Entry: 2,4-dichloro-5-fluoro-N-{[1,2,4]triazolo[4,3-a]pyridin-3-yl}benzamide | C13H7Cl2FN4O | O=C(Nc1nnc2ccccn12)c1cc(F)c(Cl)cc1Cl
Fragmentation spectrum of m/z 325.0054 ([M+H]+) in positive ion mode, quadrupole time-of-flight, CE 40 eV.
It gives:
134.059 -- 3;
135.067 -- 6;
162.952 -- 8;
190.947 -- 100;
325.005 -- 2
